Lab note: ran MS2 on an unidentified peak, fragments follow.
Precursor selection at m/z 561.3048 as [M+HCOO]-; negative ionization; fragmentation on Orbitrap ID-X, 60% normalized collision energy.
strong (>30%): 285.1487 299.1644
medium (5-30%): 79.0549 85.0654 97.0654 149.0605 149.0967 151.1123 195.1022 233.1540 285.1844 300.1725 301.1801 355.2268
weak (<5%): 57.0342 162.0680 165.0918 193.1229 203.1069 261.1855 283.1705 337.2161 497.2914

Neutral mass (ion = [M+HCOO]-): 561.3048 - 44.9982 = 516.3066 Da.
Mass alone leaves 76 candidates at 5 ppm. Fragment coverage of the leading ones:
C29H47F3S2 -1.0 ppm, 99%
C24H42F2N6O2S +1.5 ppm, 99%
C29H39F3N4O -1.9 ppm, 100%
C29H45ClN4S +2.4 ppm, 100%
C30H44O7 -4.1 ppm, 98%
Candidate C30H44O7 preferred (-4.1 ppm, RDBE 9); candidates such as C29H39F3N4O achieve the same coverage only with more heteroatom kinds.
Main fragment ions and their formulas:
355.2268 C23H31O3-, loss of C8H14O6
301.1801 C19H25O3-, loss of C12H20O6
300.1725 C19H24O3-, loss of C12H21O6
299.1644 C19H23O3-, loss of C12H22O6
285.1844 C19H25O2-, loss of C12H20O7
285.1487 C18H21O3-, loss of C13H24O6
233.1540 C15H21O2-, loss of C16H24O7
151.1123 C10H15O-, loss of C21H30O8
149.0605 C9H9O2-, loss of C22H36O7
Here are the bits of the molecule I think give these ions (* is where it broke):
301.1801 *C1(C)CC(=O)C2=C(C(O)CC3C(C)(C)C(=O)CCC23C)C1(*)C
300.1725 *C1(C)CC(=O)C2=C(C(O)CC3C(C)(C)C(=O)CCC23C)C1(*)C
299.1644 *C1(C)CC(=O)C2=C(C(O)CC3C(C)(C)C(=O)CCC23C)C1(*)C
151.1123 *CC1C(*)(C)CCC(=O)C1(C)C
Pathway, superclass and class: Terpenoids > Triterpenoids > Lanostane, Tirucallane and Euphane triterpenoids
Identified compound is Ganoderic acid A; C30H44O7; CC(CC(=O)CC(C)C1CC(O)C2(C)C3=C(C(=O)CC12C)C1(C)CCC(=O)C(C)(C)C1CC3O)C(=O)O
